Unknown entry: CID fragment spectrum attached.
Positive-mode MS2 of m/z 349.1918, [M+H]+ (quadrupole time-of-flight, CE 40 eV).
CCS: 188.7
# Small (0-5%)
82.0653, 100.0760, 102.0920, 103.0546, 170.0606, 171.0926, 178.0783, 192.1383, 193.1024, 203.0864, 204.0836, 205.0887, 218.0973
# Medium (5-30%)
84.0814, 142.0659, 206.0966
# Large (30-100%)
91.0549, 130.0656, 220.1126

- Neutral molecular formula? C22H24N2O2
- Which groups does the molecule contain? amide; benzene ring; indole; piperidine
- Which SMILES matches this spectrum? O=C(Cc1c[nH]c2ccccc12)N1CCC(OCc2ccccc2)CC1
